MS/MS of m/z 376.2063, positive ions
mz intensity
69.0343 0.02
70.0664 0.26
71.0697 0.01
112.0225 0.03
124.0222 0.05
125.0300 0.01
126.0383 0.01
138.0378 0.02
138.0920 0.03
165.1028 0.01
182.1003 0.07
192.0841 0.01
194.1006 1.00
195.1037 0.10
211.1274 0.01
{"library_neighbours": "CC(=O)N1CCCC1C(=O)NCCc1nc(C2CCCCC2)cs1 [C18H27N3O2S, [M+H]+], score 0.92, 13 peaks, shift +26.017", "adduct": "[M+H]+", "formula": "C20H29N3O2S", "fragments": "194.1006 C11H16NS+, 182.1003 C10H16NS+, 70.0664 C4H8N+", "diagnostic_ions": "70.0664 = pyrrolinium (proline/pyrrolidine immonium)", "groups": "amide, pyrrolidine, thiazole", "smiles": "O=C(NCCc1nc(C2CCCCC2)cs1)C1CCCN1C(=O)C1CC1", "name": "N-[2-(4-cyclohexyl-1,3-thiazol-2-yl)ethyl]-1-cyclopropanecarbonylpyrrolidine-2-carboxamide", "instrument": "Bruker timsTOF Pro 2", "collision_energy": "60 eV", "ccs": "188.6"}
